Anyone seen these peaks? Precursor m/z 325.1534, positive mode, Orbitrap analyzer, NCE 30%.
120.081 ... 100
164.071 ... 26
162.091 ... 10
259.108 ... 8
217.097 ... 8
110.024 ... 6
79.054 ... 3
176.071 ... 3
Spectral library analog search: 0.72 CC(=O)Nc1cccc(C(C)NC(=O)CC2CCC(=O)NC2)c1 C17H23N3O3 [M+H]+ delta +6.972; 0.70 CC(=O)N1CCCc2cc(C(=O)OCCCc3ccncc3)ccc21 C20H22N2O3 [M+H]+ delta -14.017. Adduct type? [M+H]+. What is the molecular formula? C19H20N2O3. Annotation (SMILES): CC(=O)N(CN1C(=O)C2C3C=CC(C3)C2C1=O)c1ccc(C)cc1.
